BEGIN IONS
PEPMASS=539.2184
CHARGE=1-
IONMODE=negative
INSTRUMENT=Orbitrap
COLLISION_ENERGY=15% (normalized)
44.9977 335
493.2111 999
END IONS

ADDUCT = [M+HCOO]-
CANDIDATE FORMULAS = C23H34N4O6S (+0.6 ppm), C31H30N2O4 (-0.7 ppm), C17H35N8O5PS (+2.7 ppm), C16H28F6N8O3 (+2.7 ppm), C20H33ClF2N6O4 (-3.6 ppm); 137 CHNOPSFCl formulas within 5 ppm
FORMULA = C31H30N2O4
FRAGMENTS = 493.2111 C31H29N2O4-
SMILES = Cc1ccc(C(NC(=O)Cc2ccc3oc(C(O)c4c(C)noc4C)cc3c2)c2ccccc2)c(C)c1
